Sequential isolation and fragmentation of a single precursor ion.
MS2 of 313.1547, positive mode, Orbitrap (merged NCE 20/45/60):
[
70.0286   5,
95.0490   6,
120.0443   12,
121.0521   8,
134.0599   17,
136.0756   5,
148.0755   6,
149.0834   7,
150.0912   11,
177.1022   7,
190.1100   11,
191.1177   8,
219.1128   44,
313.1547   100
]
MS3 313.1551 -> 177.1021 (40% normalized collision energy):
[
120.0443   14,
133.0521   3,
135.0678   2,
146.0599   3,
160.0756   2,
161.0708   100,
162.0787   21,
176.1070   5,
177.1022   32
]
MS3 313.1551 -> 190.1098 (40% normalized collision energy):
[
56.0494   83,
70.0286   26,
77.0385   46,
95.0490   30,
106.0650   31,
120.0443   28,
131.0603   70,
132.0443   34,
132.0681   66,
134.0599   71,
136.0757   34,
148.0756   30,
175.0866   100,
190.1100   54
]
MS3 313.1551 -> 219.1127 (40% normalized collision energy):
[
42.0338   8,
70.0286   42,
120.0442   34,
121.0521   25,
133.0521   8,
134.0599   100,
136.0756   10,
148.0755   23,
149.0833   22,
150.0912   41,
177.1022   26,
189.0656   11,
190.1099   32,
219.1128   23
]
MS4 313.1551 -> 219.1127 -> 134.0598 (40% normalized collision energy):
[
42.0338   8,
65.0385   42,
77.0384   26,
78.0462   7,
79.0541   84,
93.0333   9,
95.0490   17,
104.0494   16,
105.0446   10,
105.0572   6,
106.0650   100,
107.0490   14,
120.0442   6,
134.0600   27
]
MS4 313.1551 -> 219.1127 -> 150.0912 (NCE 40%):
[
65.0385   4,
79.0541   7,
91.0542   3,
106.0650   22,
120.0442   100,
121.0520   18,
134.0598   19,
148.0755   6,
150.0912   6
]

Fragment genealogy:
C18H21N2O3+ -(C8H8O2)-> C10H13N2O+
C18H21N2O3+ -(C7H7O2)-> C11H14N2O+
C18H21N2O3+ -(C6H6O)-> C12H15N2O2+ -(C4H7NO)-> C8H8NO+
C18H21N2O3+ -(C6H6O)-> C12H15N2O2+ -(C3H3NO)-> C9H12NO+
ADDUCT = [M+H]+
FORMULA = C18H20N2O3
SMILES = COc1ccccc1N1CCN(C(=O)Oc2ccccc2)CC1
